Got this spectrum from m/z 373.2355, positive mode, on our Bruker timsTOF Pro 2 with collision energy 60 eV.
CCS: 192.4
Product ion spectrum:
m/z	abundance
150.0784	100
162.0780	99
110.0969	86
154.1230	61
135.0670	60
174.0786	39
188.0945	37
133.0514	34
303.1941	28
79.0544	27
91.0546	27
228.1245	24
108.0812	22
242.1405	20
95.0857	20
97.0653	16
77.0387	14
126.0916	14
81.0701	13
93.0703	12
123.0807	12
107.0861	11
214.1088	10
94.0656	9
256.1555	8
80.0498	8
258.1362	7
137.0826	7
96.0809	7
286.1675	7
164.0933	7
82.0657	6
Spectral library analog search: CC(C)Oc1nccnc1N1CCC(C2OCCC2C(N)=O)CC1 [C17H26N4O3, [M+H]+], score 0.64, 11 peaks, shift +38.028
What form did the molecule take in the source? [M+H]+
Monoisotopic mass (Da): 372.2274
Formulas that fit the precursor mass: C13H34Cl2N8 (-0.3 ppm), C19H28N6O2 (+2.3 ppm), C16H32N6O2S (-6.8 ppm), C19H30F6 (+8.2 ppm), C24H28N4 (-8.5 ppm); 42 CHNOPSFCl formulas within 10 ppm
Formula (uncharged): C19H28N6O2
Substructure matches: amide; pyrrolidine; pyrazole; pyrimidine
Write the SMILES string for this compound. CC(C)C(=O)N1CC(CNc2ncnc3c2cnn3C)C2(CCOCC2)C1
